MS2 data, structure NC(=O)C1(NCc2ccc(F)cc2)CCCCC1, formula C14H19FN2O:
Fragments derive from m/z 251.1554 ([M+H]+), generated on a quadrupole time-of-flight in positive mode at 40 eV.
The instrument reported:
s (over 30%): [109.045 [C7H6F+]]
m (5 to 30%): [83.030]
